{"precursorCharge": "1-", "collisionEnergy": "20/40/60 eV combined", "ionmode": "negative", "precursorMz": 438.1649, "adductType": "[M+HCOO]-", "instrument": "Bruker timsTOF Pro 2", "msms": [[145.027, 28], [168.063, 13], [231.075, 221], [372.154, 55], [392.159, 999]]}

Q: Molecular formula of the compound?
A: C20H22F3N3O2
Q: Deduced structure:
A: c1cc(CNC(=O)NC(C)c2ccc(C(F)(F)F)cc2)ccc1C(=O)NCC
